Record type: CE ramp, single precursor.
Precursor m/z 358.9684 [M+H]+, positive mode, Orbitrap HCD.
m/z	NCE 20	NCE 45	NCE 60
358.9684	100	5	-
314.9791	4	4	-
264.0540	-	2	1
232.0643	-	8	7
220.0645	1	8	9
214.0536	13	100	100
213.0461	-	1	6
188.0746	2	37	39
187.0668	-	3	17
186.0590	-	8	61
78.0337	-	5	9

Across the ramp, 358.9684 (C12H9FIN2O2+) is the base peak at the low end and 214.0536 (C12H7FN2O+) at the high end.
1. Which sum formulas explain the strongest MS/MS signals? 214.0536 C12H7FN2O+; 188.0746 C11H9FN2+; 187.0668 C11H8FN2+; 186.0590 C11H7FN2+
2. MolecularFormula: C12H8FIN2O2
3. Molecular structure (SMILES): O=C(O)c1ccncc1Nc1ccc(I)cc1F
